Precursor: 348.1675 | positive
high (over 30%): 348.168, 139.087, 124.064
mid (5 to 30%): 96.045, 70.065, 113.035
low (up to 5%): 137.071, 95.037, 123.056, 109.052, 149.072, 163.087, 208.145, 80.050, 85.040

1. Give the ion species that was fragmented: [M+H]+
2. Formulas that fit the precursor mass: C11H24F3N5O2S (-0.2 ppm), C15H29Cl2F2NO (+2.3 ppm), C16H21N5O4 (+2.5 ppm), C13H25ClF3N3O2 (+4.3 ppm), C18H28Cl2FN (+5.6 ppm); 47 CHNOPSFCl formulas within 10 ppm
3. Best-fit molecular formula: C16H21N5O4
4. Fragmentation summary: 139.087 C7H11N2O+; 96.045 C5H6NO+; 70.065 C4H8N+
5. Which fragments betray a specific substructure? 70.065 = pyrrolinium (proline/pyrrolidine immonium)
6. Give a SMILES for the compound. CN(C)c1ncccc1OC1CCN(C(=O)CN2CC(=O)NC2=O)C1
7. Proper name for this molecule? 1-[2-(3-{[2-(dimethylamino)pyridin-3-yl]oxy}pyrrolidin-1-yl)-2-oxoethyl]imidazolidine-2,4-dione
8. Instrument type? Bruker timsTOF Pro 2
9. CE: stepped 20/40/60 eV
10. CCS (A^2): 174.3
